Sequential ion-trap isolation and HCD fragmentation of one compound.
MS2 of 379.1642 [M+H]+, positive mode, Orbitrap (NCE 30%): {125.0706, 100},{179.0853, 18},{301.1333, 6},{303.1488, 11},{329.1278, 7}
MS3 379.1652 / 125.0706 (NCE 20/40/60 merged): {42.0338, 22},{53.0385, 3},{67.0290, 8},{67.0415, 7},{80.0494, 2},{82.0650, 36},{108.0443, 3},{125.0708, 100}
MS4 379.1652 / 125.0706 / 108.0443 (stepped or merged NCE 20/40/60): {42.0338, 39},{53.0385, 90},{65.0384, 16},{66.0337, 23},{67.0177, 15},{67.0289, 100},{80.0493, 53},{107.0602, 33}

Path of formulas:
C22H23N2O4+, minus C16H14O3 gives C6H9N2O+, minus H3N gives C6H6NO+
Assigned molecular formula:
C22H22N2O4
Substance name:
Ambrisentan
Candidate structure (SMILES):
O=C(O)C(Oc1nc(C)cc(C)n1)C(OC)(c1ccccc1)c1ccccc1
